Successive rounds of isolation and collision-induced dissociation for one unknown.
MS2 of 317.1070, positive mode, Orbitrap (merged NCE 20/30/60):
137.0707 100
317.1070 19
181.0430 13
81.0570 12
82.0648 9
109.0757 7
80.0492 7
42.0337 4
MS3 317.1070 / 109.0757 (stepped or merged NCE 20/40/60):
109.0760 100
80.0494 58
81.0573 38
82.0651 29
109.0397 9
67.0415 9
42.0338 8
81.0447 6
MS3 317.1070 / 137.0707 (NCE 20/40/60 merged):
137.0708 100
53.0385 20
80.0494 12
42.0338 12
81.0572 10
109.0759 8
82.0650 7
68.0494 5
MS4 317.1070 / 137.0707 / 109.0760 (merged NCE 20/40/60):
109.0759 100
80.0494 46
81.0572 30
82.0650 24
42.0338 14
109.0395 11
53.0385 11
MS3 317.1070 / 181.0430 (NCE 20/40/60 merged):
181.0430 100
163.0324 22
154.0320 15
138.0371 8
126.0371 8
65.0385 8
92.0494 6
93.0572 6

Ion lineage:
C15H17N4O2S+, minus C9H8N2O2S gives C6H9N2+
C15H17N4O2S+, minus C8H8N2OS gives C7H9N2O+, minus CO gives C6H9N2+
C15H17N4O2S+, minus C7H8N2O gives C8H9N2OS+
What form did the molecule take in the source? [M+H]+. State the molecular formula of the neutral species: C15H16N4O2S. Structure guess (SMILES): COc1ncc(Cn2cnc3sc(C)c(C)c3c2=O)c(C)n1.
